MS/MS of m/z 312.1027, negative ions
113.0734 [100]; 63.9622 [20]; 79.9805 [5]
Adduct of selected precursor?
[M-H]-
Computed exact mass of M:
313.1096
Identify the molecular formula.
C13H19N3O4S
Rings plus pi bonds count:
6
functional_groups:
lactam; sulfonamide; pyrrolidine; furan
In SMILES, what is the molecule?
O=C1CCC(CNS(=O)(=O)N2CCCC2c2ccco2)N1
MS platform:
Bruker timsTOF Pro 2
CE:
60 eV
CCS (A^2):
171.0
